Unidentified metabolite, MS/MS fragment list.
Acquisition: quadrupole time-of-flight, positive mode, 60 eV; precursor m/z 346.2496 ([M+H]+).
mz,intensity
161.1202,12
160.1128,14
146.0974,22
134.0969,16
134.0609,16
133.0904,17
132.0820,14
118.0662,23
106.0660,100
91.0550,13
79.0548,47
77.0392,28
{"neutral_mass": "345.2416", "precursor_ion": "C20H32N3O2+", "fragments": "118.0662 C8H8N+; 106.0660 C7H8N+; 77.0392 C6H5+", "diagnostic_ions": "77.0392 = phenyl", "formula": "C20H31N3O2", "rdbe": "7", "groups": "amide, aniline nitrogen, benzene ring, piperidine", "smiles": "CC(=O)NC1CCCN(C(=O)c2cccc(NC(C)C(C)C)c2C)C1", "name": "N-(1-{2-methyl-3-[(3-methylbutan-2-yl)amino]benzoyl}piperidin-3-yl)acetamide"}
